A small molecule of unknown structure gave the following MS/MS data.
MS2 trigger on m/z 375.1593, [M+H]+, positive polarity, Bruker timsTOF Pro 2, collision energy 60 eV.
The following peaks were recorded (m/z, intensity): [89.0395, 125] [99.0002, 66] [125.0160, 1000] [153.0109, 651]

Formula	C19H23ClN4O2
Smiles	CCOc1ccnc(N2CCCN(C(=O)c3ccc(C)c(Cl)c3)CC2)n1
Name	1-(3-chloro-4-methylbenzoyl)-4-(4-ethoxypyrimidin-2-yl)-1,4-diazepane
